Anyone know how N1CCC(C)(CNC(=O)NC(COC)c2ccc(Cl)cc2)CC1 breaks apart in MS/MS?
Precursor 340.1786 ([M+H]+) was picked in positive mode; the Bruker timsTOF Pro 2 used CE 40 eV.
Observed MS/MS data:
intense (above 30% of base peak): 155.1184 [C8H15N2O+] | moderate (5-30%): 112.1125 [C7H14N+], 169.0418 [C9H10ClO+] | faint (below 5%): 83.0861 [C6H11+], 137.0155 [C8H6Cl+], 134.0731, 110.0970 [C7H12N+], 70.0658 [C4H8N+]
